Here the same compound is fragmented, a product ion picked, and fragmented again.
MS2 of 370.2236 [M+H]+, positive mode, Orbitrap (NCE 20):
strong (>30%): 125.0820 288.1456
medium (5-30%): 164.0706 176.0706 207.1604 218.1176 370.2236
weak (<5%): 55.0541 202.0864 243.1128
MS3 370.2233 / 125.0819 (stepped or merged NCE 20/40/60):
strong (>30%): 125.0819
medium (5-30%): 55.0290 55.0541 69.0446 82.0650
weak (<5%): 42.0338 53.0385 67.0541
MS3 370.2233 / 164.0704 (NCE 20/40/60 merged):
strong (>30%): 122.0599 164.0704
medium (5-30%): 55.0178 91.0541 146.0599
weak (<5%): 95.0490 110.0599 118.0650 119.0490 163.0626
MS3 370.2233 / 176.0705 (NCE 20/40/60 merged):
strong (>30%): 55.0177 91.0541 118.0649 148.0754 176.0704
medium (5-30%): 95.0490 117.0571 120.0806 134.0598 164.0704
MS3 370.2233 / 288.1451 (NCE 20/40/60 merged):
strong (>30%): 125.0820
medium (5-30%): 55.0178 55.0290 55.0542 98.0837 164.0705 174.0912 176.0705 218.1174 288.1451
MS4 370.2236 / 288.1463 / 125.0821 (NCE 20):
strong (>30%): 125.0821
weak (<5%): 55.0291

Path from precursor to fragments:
C20H28N5O2+, minus C15H19NO2 gives C5H9N4+
C20H28N5O2+, minus C11H18N4 gives C9H10NO2+
C20H28N5O2+, minus C10H18N4 gives C10H10NO2+
C20H28N5O2+, minus C6H10 gives C14H18N5O2+, minus C9H9NO2 gives C5H9N4+
Which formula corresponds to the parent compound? C20H27N5O2
Compound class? Quinolones and derivatives
Structure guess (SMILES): O=C1CCc2cc(OCCCCc3nnnn3C3CCCCC3)ccc2N1
So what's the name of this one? cilostazol
